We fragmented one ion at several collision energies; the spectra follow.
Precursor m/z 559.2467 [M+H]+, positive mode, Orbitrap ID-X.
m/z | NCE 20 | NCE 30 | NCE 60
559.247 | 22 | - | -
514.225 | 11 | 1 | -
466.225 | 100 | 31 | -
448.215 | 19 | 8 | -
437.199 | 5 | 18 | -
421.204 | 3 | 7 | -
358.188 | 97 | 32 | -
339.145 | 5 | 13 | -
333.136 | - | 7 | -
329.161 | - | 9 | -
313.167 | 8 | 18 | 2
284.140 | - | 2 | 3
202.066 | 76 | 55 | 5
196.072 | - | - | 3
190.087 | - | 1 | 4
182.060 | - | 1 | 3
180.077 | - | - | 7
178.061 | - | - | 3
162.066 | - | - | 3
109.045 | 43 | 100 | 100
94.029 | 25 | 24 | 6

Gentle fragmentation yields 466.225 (C25H29FN5O3+) as the main ion, while stronger fragmentation makes 109.045 (C7H6F+) the main ion.
fragments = 514.225 C29H29FN5O3+, 466.225 C25H29FN5O3+, 448.215 C25H27FN5O2+, 437.199 C24H26FN4O3+, 358.188 C18H24N5O3+, 339.145 C18H19N4O3+, 109.045 C7H6F+, 94.029 C5H4NO+
formula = C30H31FN6O4
smiles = COc1c(C)cc(NC(=O)c2nn(Cc3ccc(F)cc3)c3c2CN(C(=O)c2ccc[nH]2)CC3(C)C(N)=O)cc1C
